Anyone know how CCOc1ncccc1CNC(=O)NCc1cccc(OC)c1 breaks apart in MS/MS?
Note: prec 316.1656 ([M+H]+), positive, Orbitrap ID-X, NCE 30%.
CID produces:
136.0752:100[C8H10NO+] 108.0439:66[C6H6NO+] 228.1018:10 121.0643:9[C8H9O+] 110.0595:8[C6H8NO+] 125.0705:8[C6H9N2O+] 316.1656:3[C17H22N3O3+] 124.0752:3[C7H10NO+] 151.0496:2[C7H7N2O2+] 134.0597:2[C8H8NO+]
